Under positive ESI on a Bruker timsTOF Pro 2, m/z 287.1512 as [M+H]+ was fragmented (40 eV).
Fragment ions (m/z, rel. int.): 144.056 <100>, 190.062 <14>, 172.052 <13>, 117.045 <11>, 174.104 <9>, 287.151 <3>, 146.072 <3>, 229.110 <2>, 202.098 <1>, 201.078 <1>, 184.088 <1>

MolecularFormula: C15H18N4O2
Molecular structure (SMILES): CC1CN(C(=O)c2ccnc(-c3ncc[nH]3)c2)CCCO1
